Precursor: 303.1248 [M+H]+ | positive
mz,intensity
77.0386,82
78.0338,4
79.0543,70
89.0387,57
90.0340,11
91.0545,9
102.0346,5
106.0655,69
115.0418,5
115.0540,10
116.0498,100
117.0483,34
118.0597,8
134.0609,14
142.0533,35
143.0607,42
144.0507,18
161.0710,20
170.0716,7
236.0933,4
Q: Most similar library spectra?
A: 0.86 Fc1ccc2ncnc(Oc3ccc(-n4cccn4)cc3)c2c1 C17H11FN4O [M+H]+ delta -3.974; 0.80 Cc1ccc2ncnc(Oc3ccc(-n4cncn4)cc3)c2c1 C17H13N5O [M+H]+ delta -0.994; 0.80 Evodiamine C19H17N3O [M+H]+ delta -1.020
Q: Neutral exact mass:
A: 302.1168
Q: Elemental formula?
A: C18H14N4O
Q: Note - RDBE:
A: 14
Q: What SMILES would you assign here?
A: Cc1cccc2c(Oc3ccc(-n4cccn4)cc3)ncnc12
Q: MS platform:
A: Bruker timsTOF Pro 2
Q: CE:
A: 60 eV
Q: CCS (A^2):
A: 174.9
